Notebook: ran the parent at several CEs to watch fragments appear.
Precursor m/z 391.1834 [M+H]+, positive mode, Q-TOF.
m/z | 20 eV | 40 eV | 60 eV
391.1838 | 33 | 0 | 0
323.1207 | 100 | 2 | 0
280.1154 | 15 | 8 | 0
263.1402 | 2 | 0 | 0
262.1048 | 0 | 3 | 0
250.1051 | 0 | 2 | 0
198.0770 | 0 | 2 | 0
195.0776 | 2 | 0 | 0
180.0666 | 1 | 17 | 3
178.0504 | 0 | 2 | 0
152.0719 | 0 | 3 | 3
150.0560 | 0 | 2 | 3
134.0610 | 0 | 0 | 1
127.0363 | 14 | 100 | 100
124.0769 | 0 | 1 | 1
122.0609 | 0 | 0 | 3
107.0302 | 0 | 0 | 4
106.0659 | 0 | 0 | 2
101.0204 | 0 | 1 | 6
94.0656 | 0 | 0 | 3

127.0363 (C7H5F2+) becomes the base peak at high energy, while 323.1207 (C16H17F2N2O3+) holds that role at low energy.
Q: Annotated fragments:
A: 323.1207 C16H17F2N2O3+, 180.0666 C9H10NO3+, 127.0363 C7H5F2+
Q: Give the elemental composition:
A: C21H24F2N2O3
Q: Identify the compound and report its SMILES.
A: C1CC(c2nc(C(=O)N(Cc3cc(F)ccc3F)C3CCCC3)co2)CCO1
